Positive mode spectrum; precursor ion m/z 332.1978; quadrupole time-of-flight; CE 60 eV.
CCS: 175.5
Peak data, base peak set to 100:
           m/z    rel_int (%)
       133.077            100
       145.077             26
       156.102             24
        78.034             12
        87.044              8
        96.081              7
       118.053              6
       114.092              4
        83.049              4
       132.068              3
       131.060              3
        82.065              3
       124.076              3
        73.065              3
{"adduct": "[M+H]+", "precursor_ion": "C18H26N3O3+", "formula": "C18H25N3O3", "groups": "ester, methoxy, tertiary amine, pyridine, imidazole", "smiles": "c1cccn2c(CN(CCC(=O)OC)C3CCOCC3)c(C)nc12", "name": "methyl 3-[({2-methylimidazo[1,2-a]pyridin-3-yl}methyl)(oxan-4-yl)amino]propanoate"}
